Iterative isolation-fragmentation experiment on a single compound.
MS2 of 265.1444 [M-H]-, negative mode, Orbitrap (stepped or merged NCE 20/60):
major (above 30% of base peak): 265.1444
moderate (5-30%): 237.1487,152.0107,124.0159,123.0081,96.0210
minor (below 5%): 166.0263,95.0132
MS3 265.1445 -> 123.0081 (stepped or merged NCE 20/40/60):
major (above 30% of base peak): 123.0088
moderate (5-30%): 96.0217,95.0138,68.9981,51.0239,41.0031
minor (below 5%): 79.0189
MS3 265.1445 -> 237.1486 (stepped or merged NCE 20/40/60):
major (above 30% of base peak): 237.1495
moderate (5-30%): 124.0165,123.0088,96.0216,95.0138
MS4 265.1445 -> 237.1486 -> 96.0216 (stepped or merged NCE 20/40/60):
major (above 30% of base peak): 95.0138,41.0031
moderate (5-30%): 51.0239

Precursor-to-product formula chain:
C15H21O4- -(C9H18O)-> C6H3O3-
C15H21O4- -(CO)-> C14H21O3- -(C9H17O)-> C5H4O2-
Question: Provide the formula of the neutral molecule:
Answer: C15H22O4
Question: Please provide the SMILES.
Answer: CCCCCCCCCC1=C(O)C(=O)C=C(O)C1=O
Question: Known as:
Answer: Homoembelin
